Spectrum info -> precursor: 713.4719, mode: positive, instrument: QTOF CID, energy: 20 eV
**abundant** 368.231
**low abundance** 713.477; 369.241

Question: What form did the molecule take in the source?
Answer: [2M+Na]+
Question: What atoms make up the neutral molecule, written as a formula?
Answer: C20H31N3O2
